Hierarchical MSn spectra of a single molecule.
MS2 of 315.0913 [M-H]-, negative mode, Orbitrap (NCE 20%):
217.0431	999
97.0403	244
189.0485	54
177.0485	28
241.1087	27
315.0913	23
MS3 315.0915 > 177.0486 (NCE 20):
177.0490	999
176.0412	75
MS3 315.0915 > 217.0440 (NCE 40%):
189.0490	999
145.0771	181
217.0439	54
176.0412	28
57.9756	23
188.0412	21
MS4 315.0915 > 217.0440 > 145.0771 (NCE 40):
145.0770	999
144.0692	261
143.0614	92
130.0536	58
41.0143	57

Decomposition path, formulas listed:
C15H15N4O2S- -(C6H6N2O2)-> C9H9N2S-
C15H15N4O2S- -(C4H6N2O)-> C11H9N2OS- -(C2OS)-> C9H9N2-
{"formula": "C15H16N4O2S", "smiles": "Cc1cc(NC(=O)CSc2nc3cc(C)c(C)cc3[nH]2)no1"}
